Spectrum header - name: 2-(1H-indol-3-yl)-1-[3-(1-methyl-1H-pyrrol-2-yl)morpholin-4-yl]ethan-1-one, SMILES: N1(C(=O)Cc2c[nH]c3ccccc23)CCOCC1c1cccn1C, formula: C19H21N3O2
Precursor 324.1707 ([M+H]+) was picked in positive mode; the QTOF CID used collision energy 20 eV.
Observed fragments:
large (above 30% of base peak): 86.0603 [C4H8NO+] 136.0400 201.1030 [C12H13N2O+] 243.1127 [C14H15N2O2+]
medium (5-30%): 108.0444 [C6H6NO+] 124.0765 [C7H10NO+] 130.0661 [C9H8N+] 215.1176 [C13H15N2O+]
CCS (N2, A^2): 168.6
